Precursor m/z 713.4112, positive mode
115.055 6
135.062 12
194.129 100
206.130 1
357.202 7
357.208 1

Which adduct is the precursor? [2M+H]+
What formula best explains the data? C20H25FN4O
Annotated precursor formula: C40H51F2N8O2+
Determine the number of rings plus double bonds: 10
Structure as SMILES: CN1C(=O)CCC(CNC2CCc3ccc(F)cc32)C1c1cnn(C)c1
Instrument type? Bruker timsTOF Pro 2
Which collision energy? 40 eV
Collision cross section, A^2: 260.5
